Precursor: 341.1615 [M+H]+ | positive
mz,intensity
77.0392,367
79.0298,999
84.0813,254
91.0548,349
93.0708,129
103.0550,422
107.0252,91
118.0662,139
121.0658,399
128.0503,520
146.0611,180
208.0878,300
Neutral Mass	340.1535
Formula	C18H20N4O3
Fragments	208.0878 C13H10N3+; 146.0611 C9H8NO+; 128.0503 C9H6N+; 103.0550 C8H7+; 91.0548 C7H7+; 84.0813 C5H10N+; 79.0298 C4H3N2+; 77.0392 C6H5+
Diagnostic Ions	91.0548 = benzyl/tropylium; 77.0392 = phenyl
Smiles	O=C(O)c1cnc(C(=O)Nc2ccc(CCN3CCCC3)cc2)cn1
Instrument	Bruker timsTOF Pro 2
Collision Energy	60 eV
Ccs	192.0
